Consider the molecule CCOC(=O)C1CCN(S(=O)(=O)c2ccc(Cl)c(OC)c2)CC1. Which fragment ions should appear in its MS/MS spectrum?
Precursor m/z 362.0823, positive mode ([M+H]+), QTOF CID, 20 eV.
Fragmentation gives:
82.065 0.04; 156.102 0.07; 204.973 0.28; 233.999 0.31; 288.046 1.00; 316.041 0.69; 362.082 0.30
